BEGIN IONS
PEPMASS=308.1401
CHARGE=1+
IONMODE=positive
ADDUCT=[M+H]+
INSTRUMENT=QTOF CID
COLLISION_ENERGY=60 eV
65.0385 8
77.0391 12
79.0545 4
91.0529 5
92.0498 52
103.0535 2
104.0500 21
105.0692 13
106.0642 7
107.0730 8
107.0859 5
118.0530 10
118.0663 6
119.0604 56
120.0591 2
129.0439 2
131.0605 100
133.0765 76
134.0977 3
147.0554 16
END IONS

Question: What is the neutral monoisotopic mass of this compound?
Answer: 307.1321
Question: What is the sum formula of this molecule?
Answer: C18H17N3O2
Question: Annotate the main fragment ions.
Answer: 147.0554 C8H7N2O+; 133.0765 C8H9N2+; 131.0605 C8H7N2+; 119.0604 C7H7N2+; 104.0500 C7H6N+
Question: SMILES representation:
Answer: Cc1cc(C)cc(NC(=O)Cn2c(=O)cnc3ccccc32)c1
